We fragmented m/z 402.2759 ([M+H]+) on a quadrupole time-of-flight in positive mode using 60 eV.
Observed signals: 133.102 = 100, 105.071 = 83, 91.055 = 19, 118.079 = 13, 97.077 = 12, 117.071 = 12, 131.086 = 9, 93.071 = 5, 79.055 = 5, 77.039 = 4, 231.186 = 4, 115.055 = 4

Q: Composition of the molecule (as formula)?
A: C23H35N3O3
Q: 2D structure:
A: COC(=O)C1CCN(C(=O)CN2CCN(Cc3ccc(C(C)C)cc3)CC2)CC1
